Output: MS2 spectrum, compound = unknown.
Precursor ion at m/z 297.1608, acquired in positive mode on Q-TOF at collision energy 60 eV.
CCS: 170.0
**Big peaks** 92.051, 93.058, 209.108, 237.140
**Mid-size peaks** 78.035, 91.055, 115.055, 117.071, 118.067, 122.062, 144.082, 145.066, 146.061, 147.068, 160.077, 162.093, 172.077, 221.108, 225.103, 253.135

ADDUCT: [M+H]+
FORMULA: C18H20N2O2
SMILES: COc1ccc(C)c2c1N(C(=O)c1ccc(C)nc1)CCC2
